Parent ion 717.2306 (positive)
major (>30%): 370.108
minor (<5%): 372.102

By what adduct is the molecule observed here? [2M+Na]+
Top-ranked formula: C18H21NO4S
What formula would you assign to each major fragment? 370.108 C18H21NNaO4S+
Which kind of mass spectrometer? Bruker timsTOF Pro 2
Which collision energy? stepped 20/40/60 eV
Collision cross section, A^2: 266.6
